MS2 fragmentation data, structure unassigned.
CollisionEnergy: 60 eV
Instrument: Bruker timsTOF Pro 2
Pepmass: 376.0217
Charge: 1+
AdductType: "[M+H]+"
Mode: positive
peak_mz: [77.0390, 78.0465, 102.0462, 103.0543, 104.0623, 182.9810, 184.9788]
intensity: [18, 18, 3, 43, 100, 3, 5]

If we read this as [M+H]+, the neutral should be 376.0217 - 1.0073 = 375.0144 Da.
Elemental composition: C14H18BrNO4S, +1.2 ppm, RDBE 6.
MS2 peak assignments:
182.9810 C8H8Br+, loss of C6H11NO4S
104.0623 C8H8+, loss of C6H11BrNO4S
103.0543 C8H7+, loss of C6H12BrNO4S
78.0465 C6H6+, loss of C8H13BrNO4S
77.0390 C6H5+, loss of C8H14BrNO4S; phenyl
Our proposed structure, O=C(O)C1CCN(S(=O)(=O)CCc2ccccc2Br)CC1, matches the formula C14H18BrNO4S.
